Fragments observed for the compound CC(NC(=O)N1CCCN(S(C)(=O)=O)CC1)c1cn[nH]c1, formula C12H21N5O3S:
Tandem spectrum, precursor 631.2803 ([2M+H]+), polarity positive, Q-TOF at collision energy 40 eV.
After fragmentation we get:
M/Z: 95.061; 205.064; 222.091; 248.107; 316.144
intensity: 11; 43; 45; 100; 19
label: C5H7N2+; C7H13N2O3S+; C7H16N3O3S+; C9H18N3O3S+; C12H22N5O3S+
Ion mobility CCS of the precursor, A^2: 232.5
